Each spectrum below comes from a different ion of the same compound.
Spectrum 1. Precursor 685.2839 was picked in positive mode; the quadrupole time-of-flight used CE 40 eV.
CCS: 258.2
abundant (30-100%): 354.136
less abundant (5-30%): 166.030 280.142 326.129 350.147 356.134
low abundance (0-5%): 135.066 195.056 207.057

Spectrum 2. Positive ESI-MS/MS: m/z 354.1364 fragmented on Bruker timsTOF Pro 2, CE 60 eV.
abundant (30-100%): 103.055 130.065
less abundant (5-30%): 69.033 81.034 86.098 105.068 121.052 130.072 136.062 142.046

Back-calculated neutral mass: 331.1473 from 685.2839 as [2M+Na]+, 331.1472 from 354.1364 as [M+Na]+.
Deduce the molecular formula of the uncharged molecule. C16H21N5OS
Q: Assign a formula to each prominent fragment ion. from the [2M+Na]+ precursor, 354.136 C16H21N5NaOS+; 166.030 C6H9NNaOS+
2D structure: Cc1cccc(C)c1-n1nnnc1CSC1CCCCNC1=O
